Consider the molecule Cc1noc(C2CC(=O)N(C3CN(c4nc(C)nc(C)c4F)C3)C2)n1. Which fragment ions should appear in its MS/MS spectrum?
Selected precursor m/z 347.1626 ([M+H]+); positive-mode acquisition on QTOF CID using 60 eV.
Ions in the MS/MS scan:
           m/z intensidad (%)     asignación
       72.0253             18
       86.0409             13
      112.0562             15
      113.0516             27       C5H6FN2+
      125.0515             22       C6H6FN2+
      154.0780            100       C7H9FN3+
      160.0876             14
      180.0936             24      C9H11FN3+
